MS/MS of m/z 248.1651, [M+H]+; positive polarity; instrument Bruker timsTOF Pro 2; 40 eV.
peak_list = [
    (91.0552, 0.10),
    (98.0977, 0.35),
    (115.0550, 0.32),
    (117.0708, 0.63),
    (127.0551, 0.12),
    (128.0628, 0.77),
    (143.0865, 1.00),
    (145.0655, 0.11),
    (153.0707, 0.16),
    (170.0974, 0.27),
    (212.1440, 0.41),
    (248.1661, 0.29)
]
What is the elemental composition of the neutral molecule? C15H21NO2. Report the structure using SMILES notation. c1(C2CCN(CCC)CC2)ccccc1C(=O)O. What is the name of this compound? 2-(1-propylpiperidin-4-yl)benzoic acid.
